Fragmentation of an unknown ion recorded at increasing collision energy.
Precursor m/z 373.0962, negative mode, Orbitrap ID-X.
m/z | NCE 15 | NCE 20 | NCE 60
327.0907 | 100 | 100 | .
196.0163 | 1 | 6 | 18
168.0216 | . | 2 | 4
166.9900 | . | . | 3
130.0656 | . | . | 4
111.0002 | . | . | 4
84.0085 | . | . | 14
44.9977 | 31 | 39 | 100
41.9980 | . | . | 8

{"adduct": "[M+HCOO]-", "formula": "C18H17ClN2O2", "smiles": "Cn1cc(C(O)CNC(=O)c2cccc(Cl)c2)c2ccccc21"}
